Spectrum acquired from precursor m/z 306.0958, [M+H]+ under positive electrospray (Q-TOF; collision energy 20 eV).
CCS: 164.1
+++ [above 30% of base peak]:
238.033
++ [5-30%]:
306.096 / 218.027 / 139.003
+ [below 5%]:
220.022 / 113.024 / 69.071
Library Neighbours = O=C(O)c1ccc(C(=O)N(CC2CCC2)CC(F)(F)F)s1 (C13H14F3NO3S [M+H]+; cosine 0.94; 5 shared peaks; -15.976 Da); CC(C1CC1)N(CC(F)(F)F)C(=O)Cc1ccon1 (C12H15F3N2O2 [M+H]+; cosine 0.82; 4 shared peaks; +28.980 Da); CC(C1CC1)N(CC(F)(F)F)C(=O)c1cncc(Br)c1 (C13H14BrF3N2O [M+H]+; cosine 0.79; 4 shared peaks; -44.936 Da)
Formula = C13H14F3NO4
Fragments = 238.033 C8H7F3NO4+, 218.027 C8H6F2NO4+, 139.003 C6H3O4+
Smiles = O=C(O)c1coc(C(=O)N(CC2CCC2)CC(F)(F)F)c1
